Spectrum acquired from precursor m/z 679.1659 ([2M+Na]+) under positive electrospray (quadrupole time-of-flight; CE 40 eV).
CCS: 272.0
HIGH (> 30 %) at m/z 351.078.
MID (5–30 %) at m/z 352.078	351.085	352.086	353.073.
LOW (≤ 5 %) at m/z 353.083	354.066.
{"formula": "C17H16N2O3S", "precursor_ion": "C34H32N4NaO6S2+"}
